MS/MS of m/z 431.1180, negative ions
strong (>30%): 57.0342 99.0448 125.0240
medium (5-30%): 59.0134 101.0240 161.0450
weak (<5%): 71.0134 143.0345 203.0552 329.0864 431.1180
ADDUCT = [M-H]-
CANDIDATE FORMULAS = C16H30Cl2N2O5S (+0.1 ppm), C20H26F2O4S2 (+2.8 ppm), C18H24O12 (-3.5 ppm); 123 CHNOPSFCl formulas within 5 ppm
FORMULA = C18H24O12
FRAGMENTS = 125.0240 C6H5O3-, 99.0448 C5H7O2-, 57.0342 C3H5O-
CLASS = Lipids and lipid-like molecules / Saccharolipids
NAME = Licoagroside B
SMILES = Cc1occc(=O)c1OC1OC(COC(=O)CC(C)(O)CC(=O)O)C(O)C(O)C1O
MAIN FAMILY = Fabaceae
INSTRUMENT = Orbitrap ID-X
COLLISION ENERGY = 20% (normalized)
